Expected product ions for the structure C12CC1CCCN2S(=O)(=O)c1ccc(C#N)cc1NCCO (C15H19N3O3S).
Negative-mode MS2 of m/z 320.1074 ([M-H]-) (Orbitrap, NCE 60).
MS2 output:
high (above 30% of base peak): m/z 63.9623 / 102.0350 / 131.0616 / 148.0104 / 159.0025
mid (5-30%): m/z 117.0460 / 141.0461 / 149.0181
